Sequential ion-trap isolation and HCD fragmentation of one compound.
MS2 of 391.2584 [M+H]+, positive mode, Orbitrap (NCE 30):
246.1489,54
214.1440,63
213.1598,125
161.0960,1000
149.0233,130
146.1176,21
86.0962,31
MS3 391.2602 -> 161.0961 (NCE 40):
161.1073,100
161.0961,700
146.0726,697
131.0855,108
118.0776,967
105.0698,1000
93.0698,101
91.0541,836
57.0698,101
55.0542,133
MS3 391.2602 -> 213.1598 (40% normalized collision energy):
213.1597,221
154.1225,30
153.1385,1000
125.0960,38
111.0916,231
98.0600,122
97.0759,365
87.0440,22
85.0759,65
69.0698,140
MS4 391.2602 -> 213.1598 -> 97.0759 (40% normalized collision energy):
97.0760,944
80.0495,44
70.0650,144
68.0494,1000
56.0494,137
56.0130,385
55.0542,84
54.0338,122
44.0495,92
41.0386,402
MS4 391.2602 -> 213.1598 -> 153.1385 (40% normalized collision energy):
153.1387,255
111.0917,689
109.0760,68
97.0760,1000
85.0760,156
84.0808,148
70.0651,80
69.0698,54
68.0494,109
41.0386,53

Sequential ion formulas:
C22H35N2O4+ -(C11H22N2O3)-> C11H13O+
C22H35N2O4+ -(C11H14O2)-> C11H21N2O2+ -(C2H4O2)-> C9H17N2+
Q: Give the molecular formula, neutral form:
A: C22H34N2O4
Q: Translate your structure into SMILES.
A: COC(=O)C(CC(C)C)NC(=O)CCCNC(=O)c1ccc(C(C)(C)C)cc1
